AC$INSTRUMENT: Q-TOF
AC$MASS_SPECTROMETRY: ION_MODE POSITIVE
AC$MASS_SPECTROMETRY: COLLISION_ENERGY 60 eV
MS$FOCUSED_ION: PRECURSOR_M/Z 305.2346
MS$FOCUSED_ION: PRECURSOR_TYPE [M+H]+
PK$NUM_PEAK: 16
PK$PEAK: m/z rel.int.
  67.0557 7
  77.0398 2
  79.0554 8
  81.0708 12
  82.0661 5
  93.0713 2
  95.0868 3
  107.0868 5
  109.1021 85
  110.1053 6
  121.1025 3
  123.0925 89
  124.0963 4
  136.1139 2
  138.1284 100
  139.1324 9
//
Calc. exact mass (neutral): 304.2263
Formula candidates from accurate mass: C14H29FN4O2 (-0.4 ppm), C15H33N2O2P (-2.1 ppm), C17H28N4O (+3.3 ppm), C14H32N4OS (-7.8 ppm); 8 CHNOPSFCl formulas within 10 ppm
Determine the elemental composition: C17H28N4O
Formula, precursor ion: C17H29N4O+
Identify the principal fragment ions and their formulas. 138.1284 C9H16N+; 123.0925 C7H11N2+; 109.1021 C8H13+
Molecular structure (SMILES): Cc1cc(CCNC(=O)C2NCCC3CCCCC32)nn1C
